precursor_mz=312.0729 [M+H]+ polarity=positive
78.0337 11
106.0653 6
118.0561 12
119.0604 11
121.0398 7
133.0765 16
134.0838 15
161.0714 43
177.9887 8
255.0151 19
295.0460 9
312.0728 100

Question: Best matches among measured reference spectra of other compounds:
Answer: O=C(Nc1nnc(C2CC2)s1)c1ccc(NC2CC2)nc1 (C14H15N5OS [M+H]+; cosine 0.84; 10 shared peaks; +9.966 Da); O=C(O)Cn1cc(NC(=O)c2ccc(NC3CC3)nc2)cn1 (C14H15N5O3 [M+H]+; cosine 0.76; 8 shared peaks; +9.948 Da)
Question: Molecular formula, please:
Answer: C12H11F2N5OS
Question: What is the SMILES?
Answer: O=C(Nc1nnc(C(F)F)s1)c1ccc(NC2CC2)nc1
Question: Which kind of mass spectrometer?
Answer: Bruker timsTOF Pro 2
Question: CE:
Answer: stepped 20/40/60 eV
Question: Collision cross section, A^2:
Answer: 170.5
